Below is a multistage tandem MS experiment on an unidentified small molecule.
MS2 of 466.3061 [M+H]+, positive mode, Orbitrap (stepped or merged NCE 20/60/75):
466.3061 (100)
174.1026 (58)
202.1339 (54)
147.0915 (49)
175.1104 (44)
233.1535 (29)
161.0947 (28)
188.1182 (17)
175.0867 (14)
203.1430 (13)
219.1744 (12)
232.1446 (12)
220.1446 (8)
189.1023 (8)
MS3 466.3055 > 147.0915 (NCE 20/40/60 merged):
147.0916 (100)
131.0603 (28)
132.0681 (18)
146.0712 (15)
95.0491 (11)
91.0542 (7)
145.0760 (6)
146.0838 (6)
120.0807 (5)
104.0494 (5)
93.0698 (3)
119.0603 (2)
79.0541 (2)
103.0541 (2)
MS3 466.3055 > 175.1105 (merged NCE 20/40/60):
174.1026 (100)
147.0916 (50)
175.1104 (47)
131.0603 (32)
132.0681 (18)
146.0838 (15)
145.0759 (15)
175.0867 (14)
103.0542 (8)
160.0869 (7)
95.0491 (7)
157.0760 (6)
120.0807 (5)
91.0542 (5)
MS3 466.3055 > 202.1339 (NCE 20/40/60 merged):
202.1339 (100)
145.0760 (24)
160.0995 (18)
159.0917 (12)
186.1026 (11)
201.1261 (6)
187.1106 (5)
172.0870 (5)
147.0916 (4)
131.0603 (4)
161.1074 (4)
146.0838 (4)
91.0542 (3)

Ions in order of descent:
C28H40N3O3+ -(C19H29NO3)-> C9H11N2+
C28H40N3O3+ -(C18H27O3)-> C10H13N3+
C28H40N3O3+ -(C16H24O3)-> C12H16N3+
formula	C28H39N3O3
smiles	Cc1cc2nc(NCCCO)n(CC(=O)c3cc(C(C)(C)C)c(O)c(C(C)(C)C)c3)c2cc1C
